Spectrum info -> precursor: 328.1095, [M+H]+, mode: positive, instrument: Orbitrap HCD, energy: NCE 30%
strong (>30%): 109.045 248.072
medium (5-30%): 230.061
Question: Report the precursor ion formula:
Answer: C17H15FN3O3+
Question: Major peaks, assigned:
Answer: 230.061 C13H9FNO2+, 109.045 C7H6F+
Question: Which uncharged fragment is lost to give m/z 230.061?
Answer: C4H6N2O
Question: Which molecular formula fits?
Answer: C17H14FN3O3
Question: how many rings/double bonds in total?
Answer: 12
Question: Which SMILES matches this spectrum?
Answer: c1ccc(Cn2cccc(C(=O)Nc3cc(C)on3)c2=O)c(F)c1
